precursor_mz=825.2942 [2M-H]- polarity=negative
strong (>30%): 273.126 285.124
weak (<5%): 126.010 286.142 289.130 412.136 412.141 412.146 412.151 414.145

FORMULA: C22H24ClN3O3
FRAGMENTS: 285.124 C16H17N2O3-
NAME: 2-{[1-(2-chlorophenyl)-5-oxopyrrolidin-3-yl]formamido}-N-(2,4,6-trimethylphenyl)acetamide
SMILES: Cc1cc(C)c(NC(=O)CNC(=O)C2CC(=O)N(c3ccccc3Cl)C2)c(C)c1
INSTRUMENT: Bruker timsTOF Pro 2
COLLISION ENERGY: 40 eV
CCS: 276.1
